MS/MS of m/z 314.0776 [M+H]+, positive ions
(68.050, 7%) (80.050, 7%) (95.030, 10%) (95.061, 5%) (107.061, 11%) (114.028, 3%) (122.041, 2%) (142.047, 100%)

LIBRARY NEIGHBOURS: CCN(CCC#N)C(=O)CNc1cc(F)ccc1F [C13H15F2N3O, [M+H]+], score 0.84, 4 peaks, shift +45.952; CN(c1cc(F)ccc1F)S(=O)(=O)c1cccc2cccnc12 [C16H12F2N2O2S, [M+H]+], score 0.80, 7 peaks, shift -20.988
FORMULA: C13H13F2N3O2S
FRAGMENTS: 142.047 C7H6F2N+, 95.061 C5H7N2+, 95.030 C6H4F+
GROUPS: aniline nitrogen, sulfonamide, benzene ring, imidazole, aryl fluoride
SMILES: c12ncc(S(=O)(=O)N(C)c3cc(F)ccc3F)n1CCC2
INSTRUMENT: Bruker timsTOF Pro 2
COLLISION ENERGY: 60 eV
CCS: 166.4
